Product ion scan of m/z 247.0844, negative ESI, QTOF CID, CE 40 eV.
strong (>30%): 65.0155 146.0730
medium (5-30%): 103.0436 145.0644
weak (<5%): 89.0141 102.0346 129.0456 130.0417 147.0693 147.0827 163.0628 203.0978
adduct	[M-H]-
formula	C11H12N4O3
smiles	Cc1cc(C)n2ncc(C(=O)NCC(=O)O)c2n1
